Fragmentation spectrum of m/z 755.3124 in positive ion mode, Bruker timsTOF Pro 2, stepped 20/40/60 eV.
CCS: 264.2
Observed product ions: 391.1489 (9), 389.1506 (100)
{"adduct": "[2M+Na]+", "formula": "C18H26N2O4S", "fragments": "389.1506 C18H26N2NaO4S+", "rdbe": "7"}
